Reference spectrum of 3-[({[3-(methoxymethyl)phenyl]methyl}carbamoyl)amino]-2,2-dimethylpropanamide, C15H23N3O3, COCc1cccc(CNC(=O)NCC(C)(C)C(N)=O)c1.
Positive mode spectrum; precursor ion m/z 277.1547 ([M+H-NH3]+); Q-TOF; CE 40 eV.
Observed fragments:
Moderate (5–30 %): 129.0707 142.0777 146.0599 145.1019 72.0809 100.0759 103.0547 79.0547 77.0388 120.0804 157.1012 117.0703 91.0545 132.0811 70.0644
Major (> 30 %): 105.0702
Ion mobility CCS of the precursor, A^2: 162.4
